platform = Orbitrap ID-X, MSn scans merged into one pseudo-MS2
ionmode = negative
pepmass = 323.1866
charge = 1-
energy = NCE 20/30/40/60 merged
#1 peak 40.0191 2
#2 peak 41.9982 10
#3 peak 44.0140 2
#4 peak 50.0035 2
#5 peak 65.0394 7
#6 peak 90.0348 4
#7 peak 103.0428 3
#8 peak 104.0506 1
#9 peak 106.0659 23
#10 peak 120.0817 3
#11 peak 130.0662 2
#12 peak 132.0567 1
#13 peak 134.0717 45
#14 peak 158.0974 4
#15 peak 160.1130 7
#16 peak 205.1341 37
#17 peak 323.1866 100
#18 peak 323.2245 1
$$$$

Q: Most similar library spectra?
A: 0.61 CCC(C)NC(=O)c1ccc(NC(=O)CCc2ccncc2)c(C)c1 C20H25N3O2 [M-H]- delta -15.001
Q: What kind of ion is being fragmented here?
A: [M-H]-
Q: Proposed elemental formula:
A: C19H24N4O
Q: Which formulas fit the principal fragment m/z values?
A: 205.1341 C12H17N2O-; 160.1130 C11H14N-; 158.0974 C11H12N-; 134.0717 C7H8N3-; 120.0817 C8H10N-; 106.0659 C7H8N-; 90.0348 C6H4N-; 41.9982 CNO-
Q: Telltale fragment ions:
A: 41.9982 = cyanate
Q: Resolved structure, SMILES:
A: CCC(Nc1ccc(C)cc1C)C(=O)NN=Cc1cccc(C)n1
